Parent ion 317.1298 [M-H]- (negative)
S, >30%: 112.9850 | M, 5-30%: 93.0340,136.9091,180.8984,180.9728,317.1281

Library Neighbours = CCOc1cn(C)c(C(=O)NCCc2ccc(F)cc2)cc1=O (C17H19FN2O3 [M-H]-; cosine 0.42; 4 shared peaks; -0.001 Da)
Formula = C20H18N2O2
Instrument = Orbitrap ID-X
Collision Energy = NCE 20%
